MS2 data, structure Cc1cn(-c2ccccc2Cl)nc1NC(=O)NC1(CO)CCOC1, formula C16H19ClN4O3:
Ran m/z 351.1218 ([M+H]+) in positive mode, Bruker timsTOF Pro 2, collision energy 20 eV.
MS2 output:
101.0608 2
118.0870 16
208.0640 19
234.0432 57
251.0697 14
252.0552 13
333.1127 6
351.1221 100
